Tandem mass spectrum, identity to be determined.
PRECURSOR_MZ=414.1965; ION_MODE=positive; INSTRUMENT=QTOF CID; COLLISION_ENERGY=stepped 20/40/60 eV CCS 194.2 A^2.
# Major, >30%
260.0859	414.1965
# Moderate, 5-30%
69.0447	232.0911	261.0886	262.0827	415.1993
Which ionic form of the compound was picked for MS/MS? [M+H]+
Determine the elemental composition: C21H27N5O2S
Identify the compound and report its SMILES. Cc1ccc(C)c(-n2c(C)nnc2SCC(=O)N2CCN(C(=O)C3CC3)CC2)c1
